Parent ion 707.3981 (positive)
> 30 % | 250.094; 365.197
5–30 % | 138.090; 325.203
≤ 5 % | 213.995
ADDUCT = [2M+Na]+
FORMULA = C19H26N4O2
FRAGMENTS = 325.203 C19H25N4O+; 250.094 C13H13N3NaO+; 138.090 C6H13NNaO+
GROUPS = alcohol; urea; benzene ring; pyrrolidine; imidazole
SMILES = CC1CCN(C(=O)NCCc2nccn2Cc2ccccc2)C1CO
INSTRUMENT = Bruker timsTOF Pro 2
COLLISION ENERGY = 60 eV
CCS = 269.2
